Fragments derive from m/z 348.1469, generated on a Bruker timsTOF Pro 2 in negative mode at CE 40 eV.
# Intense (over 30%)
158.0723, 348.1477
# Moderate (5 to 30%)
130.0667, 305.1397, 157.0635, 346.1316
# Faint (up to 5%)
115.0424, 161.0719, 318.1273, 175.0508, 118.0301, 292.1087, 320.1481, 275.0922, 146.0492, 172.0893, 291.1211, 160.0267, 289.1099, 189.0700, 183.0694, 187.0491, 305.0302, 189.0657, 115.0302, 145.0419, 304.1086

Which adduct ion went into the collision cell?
[M-H]-
Theoretical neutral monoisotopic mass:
349.1539
Formula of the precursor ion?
C19H18N5O2-
Formula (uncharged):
C19H19N5O2
Contained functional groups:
amide, benzene ring
Can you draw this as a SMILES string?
Cc1nc(-c2cccc(C(=O)Nc3cccc(C(=O)N(C)C)c3)c2)n[nH]1
